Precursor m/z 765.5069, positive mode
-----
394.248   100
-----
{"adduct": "[2M+Na]+", "formula": "C22H33N3O2", "fragments": "394.248 C22H33N3NaO2+", "instrument": "Bruker timsTOF Pro 2", "collision_energy": "60 eV", "ccs": "275.5"}
